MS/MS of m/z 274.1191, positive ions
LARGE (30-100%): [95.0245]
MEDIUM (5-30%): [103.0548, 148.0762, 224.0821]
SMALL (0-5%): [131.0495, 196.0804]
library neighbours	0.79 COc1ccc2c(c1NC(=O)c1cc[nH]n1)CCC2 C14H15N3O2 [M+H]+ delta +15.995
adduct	[M+H]+
formula	C14H15N3O3
smiles	COC(=O)CCc1cccc(NC(=O)c2cc[nH]n2)c1
name	methyl 3-[3-(1H-pyrazole-3-amido)phenyl]propanoate
instrument	Bruker timsTOF Pro 2
collision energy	40 eV
ccs	159.4
